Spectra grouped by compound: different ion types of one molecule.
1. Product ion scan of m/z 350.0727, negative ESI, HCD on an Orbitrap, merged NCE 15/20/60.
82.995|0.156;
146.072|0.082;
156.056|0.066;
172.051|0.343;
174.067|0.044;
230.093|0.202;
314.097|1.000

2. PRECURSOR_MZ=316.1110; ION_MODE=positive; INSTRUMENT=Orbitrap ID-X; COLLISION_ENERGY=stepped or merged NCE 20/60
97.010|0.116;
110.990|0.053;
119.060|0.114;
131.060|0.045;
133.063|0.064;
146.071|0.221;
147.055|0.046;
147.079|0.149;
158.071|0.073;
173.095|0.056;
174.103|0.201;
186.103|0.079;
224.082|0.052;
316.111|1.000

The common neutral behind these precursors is 315.1033 from 350.0727 as [M+Cl]-, 315.1037 from 316.1110 as [M+H]+.
Question: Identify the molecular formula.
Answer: C16H17N3O2S
Question: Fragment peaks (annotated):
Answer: from the [M+Cl]- precursor, 314.097 C16H16N3O2S-; 230.093 C12H12N3O2-; 172.051 C9H6N3O-; 146.072 C8H8N3-; 82.995 C4H3S-
Question: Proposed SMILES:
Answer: O=C(Cn1c(NCCCO)nc2ccccc21)c1cccs1
